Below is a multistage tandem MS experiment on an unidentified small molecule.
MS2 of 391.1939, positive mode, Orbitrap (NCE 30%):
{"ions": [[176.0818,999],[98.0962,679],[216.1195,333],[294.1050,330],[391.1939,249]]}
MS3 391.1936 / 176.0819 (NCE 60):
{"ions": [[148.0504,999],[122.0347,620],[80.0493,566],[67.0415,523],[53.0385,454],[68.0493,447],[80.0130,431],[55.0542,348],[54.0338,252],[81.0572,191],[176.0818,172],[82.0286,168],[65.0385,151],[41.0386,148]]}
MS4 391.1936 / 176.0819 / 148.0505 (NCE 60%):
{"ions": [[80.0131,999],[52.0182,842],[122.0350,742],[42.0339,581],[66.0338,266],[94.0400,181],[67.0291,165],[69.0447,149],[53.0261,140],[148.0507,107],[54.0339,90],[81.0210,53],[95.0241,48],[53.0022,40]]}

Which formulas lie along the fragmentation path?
C20H25F2N4O2+, minus C11H15F2NO gives C9H10N3O+, minus C2H4 gives C7H6N3O+
Fragmented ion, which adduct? [M+H]+. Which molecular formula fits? C20H24F2N4O2. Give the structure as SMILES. O=C(C1CC(F)(F)C1)N1CCC(COc2ccc3nc(C4CC4)cn3n2)CC1.
